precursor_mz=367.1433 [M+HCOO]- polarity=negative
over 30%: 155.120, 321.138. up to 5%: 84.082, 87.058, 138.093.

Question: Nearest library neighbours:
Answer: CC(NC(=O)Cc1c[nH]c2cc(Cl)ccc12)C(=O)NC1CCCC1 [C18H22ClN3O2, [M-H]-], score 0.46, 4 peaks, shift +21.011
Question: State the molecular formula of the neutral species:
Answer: C17H23ClN2O2
Question: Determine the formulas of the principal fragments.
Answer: 321.138 C17H22ClN2O2-; 155.120 C8H15N2O-
Question: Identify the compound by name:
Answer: 2-[3-(2-chlorophenyl)propanamido]-N-cyclopentylpropanamide
Question: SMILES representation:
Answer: CC(NC(=O)CCc1ccccc1Cl)C(=O)NC1CCCC1
Question: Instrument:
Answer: Bruker timsTOF Pro 2
Question: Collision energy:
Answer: stepped 20/40/60 eV
Question: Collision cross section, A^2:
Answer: 188.4
